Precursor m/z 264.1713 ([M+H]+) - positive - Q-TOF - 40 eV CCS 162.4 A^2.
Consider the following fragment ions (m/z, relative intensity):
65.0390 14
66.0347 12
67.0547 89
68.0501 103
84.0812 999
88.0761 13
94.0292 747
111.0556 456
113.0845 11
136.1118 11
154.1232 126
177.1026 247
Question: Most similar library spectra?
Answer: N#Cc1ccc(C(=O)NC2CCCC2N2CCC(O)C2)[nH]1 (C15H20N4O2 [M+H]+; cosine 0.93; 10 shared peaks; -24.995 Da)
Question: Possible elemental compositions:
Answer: C7H21N9S (-0.1 ppm), C14H21N3O2 (+2.5 ppm), C12H26NO3P (-3.8 ppm), C13H26ClNO2 (-4.5 ppm), C7H18FN9O (+8.3 ppm); 7 CHNOPSFCl formulas within 10 ppm
Question: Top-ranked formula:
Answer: C14H21N3O2
Question: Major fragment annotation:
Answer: 177.1026 C10H13N2O+; 154.1232 C9H16NO+; 111.0556 C5H7N2O+; 94.0292 C5H4NO+; 84.0812 C5H10N+; 68.0501 C4H6N+; 67.0547 C5H7+
Question: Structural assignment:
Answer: O=C(NC1CCCC1N1CCC(O)C1)c1ccc[nH]1
